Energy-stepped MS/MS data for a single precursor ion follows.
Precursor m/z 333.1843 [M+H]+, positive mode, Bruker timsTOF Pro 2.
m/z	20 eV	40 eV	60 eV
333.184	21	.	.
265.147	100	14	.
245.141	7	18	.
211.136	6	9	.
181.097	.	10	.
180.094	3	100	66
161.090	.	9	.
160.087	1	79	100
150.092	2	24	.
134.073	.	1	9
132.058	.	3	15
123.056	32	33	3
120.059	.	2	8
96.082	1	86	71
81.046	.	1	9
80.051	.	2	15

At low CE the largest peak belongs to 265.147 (C13H18FN4O+); by high CE, 160.087 (C9H10N3+) is largest.
Empirical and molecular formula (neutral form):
C16H21FN6O
Substance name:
N-{[(2S,4S)-4-fluoro-1-(pyridazin-3-yl)pyrrolidin-2-yl]methyl}-N-methyl-3-(1H-pyrazol-1-yl)propanamide
Give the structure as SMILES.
CN(CC1CC(F)CN1c1cccnn1)C(=O)CCn1cccn1
